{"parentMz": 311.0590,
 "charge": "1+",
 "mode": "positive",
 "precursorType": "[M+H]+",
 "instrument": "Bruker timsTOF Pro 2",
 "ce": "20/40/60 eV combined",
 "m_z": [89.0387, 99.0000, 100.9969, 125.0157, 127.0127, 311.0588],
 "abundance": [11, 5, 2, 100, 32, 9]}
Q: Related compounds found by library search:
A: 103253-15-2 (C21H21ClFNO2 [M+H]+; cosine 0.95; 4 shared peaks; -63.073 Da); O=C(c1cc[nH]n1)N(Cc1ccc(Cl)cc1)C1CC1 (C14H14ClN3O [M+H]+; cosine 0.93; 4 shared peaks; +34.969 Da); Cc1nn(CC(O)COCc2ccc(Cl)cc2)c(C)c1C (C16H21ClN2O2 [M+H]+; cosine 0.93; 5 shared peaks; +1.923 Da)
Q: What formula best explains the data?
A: C17H11ClN2O2
Q: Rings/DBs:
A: 13
Q: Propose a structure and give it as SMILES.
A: O=c1c2oc3ccccc3c2ncn1Cc1ccc(Cl)cc1
Q: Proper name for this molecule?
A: 5-[(4-chlorophenyl)methyl]-8-oxa-3,5-diazatricyclo[7.4.0.0,2,7]trideca-1(9),2(7),3,10,12-pentaen-6-one
